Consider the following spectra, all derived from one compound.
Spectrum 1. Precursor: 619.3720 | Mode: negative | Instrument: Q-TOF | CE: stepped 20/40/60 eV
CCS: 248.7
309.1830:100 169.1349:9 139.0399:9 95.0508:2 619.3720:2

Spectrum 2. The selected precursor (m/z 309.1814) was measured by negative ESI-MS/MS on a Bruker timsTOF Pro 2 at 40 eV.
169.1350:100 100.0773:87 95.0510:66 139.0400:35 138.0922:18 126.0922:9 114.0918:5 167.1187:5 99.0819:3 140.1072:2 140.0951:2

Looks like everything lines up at 310.1896 from 619.3720 as [2M-H]-, 310.1887 from 309.1814 as [M-H]- neutral.
Formula	C16H26N2O4
Fragments	from the [2M-H]- precursor, 309.1830 C16H25N2O4-, 169.1349 C9H17N2O-, 139.0399 C7H7O3-
Smiles	CC(C)(C)C(=O)N1CCN(C(=O)CC2(CC(=O)O)CC2)CC1
Name	2-(1-{2-[4-(2,2-dimethylpropanoyl)piperazin-1-yl]-2-oxoethyl}cyclopropyl)acetic acid
